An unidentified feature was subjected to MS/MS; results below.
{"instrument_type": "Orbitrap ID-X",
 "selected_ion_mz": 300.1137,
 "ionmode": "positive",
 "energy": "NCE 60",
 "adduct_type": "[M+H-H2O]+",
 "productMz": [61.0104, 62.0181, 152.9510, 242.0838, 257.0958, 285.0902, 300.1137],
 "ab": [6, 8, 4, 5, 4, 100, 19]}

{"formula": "C19H15N3O2", "name": "CP21R7", "smiles": "C1(c2cn(C)c3ccccc23)=C(c2cccc(N)c2)C(=O)NC1=O"}
